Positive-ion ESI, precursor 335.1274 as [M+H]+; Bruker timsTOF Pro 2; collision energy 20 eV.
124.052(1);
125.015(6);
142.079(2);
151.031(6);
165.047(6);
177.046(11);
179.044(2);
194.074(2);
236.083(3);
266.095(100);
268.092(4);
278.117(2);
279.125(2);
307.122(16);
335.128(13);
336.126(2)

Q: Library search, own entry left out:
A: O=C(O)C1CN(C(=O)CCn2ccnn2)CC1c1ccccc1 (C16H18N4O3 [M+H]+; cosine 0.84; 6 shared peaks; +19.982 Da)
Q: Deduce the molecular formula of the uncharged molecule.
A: C16H19ClN4O2
Q: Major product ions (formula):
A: 266.095 C14H17ClNO2+; 177.046 C11H10Cl+; 165.047 C10H10Cl+; 151.031 C9H8Cl+; 125.015 C7H6Cl+
Q: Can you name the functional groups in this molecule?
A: amide; alcohol; benzene ring; pyrrolidine; aryl chloride
Q: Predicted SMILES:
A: O=C(CCn1ccnn1)N1CC(CO)C(c2ccc(Cl)cc2)C1
